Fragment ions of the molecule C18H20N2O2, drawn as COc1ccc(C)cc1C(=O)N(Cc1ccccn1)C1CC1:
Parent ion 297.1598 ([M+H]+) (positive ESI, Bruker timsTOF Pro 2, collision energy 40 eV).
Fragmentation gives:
91.055 19 <C7H7+>
93.071 2 <C7H9+>
105.034 2 <C7H5O+>
106.042 6 <C7H6O+>
134.037 4 <C8H6O2+>
149.061 100 <C9H9O2+>
Ion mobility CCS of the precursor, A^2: 169.0
